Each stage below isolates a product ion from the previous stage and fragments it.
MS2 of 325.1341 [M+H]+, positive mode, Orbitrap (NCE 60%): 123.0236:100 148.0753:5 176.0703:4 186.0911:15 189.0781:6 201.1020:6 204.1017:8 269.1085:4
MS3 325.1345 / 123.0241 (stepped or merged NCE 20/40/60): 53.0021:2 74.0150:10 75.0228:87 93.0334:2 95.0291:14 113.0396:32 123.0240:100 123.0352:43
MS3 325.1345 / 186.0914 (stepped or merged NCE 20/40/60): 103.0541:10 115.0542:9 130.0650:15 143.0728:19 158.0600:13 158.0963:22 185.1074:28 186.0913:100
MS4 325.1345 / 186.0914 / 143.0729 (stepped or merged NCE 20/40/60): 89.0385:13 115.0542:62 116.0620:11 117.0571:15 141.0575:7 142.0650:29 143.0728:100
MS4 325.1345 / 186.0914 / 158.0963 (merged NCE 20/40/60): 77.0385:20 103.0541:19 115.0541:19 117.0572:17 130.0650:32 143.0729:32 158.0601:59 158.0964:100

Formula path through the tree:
C19H18FN2O2+, minus C12H14N2O gives C7H4FO+
C19H18FN2O2+, minus C7H6FNO gives C12H12NO+, minus C2H3O gives C10H9N+
C19H18FN2O2+, minus C7H6FNO gives C12H12NO+, minus CO gives C11H12N+
FORMULA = C19H17FN2O2
SMILES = CC1C(=O)N2CCCc3cc(NC(=O)c4ccccc4F)cc1c32
